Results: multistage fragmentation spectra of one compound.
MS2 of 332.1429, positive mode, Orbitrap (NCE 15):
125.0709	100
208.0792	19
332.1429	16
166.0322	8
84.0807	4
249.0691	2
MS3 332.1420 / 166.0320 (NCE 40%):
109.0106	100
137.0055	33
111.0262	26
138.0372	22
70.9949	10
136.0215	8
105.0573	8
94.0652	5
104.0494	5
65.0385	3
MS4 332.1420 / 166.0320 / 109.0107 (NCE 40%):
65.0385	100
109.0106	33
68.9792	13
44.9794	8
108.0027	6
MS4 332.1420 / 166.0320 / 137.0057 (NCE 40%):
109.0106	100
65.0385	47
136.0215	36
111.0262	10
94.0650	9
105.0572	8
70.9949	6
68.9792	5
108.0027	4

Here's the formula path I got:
C17H22N3O2S+, minus C9H14N2O gives C8H8NOS+, minus C2H3NO gives C6H5S+
C17H22N3O2S+, minus C9H14N2O gives C8H8NOS+, minus CH3N gives C7H5OS+
1. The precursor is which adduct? [M+H]+
2. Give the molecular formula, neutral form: C17H21N3O2S
3. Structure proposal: Cc1cc(OC2CCN(C(=O)Cc3ccsc3)CC2)nc(C)n1
